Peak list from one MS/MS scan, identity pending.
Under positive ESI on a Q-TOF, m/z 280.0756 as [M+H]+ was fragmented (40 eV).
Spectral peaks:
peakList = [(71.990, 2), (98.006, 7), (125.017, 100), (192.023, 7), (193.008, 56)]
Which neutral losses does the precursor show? C4H8O2 (C4H8O2) to 192.023. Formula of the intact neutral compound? C12H13N3O3S. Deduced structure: C=CC(CO)NC(=O)c1cnc2sc(C)cn2c1=O.
